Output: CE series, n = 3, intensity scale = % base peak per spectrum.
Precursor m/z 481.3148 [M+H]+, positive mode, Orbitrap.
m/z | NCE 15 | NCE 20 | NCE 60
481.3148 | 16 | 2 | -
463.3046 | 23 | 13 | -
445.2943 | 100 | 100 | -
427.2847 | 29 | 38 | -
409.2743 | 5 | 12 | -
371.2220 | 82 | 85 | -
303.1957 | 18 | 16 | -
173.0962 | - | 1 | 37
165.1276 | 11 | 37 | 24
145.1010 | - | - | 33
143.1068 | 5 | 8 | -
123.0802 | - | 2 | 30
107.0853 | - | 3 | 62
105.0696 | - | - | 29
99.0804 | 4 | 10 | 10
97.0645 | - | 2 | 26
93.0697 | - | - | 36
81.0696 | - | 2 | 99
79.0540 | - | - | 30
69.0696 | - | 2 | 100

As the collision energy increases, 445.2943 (C27H41O5+) gives way to 69.0696 (C5H9+) as the dominant ion.
1. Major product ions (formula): 463.3046 C27H43O6+, 445.2943 C27H41O5+, 427.2847 C27H39O4+, 409.2743 C27H37O3+, 371.2220 C23H31O4+, 303.1957 C19H27O3+, 173.0962 C12H13O+, 165.1276 C11H17O+
2. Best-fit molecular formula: C27H44O7
3. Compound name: 20-HYDROXYECDYSONE
4. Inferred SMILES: CC(C)(O)CCC(O)C(C)(O)C1CCC2(O)C3=CC(=O)C4CC(O)C(O)CC4(C)C3CCC12C
5. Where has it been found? Rhaponticum carthamoides, Ajuga reptans and 97 more
